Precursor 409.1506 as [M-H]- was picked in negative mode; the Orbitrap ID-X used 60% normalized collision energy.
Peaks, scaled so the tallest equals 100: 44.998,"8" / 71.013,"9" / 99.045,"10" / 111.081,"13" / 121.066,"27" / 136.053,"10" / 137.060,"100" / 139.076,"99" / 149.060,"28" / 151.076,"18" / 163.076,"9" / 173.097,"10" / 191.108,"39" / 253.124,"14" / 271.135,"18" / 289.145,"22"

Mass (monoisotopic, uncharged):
410.1577
Which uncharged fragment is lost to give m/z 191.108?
C8H10O7
Which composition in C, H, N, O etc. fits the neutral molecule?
C20H26O9
List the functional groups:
lactone; ketone; alcohol
Please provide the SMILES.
CC1=CC(=O)C(O)C2(C)C1CC1OC(=O)C(O)C3(O)C(C)C(O)C4(O)OCC13C42
Which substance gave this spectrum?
13,21-dihydroeurycomanone
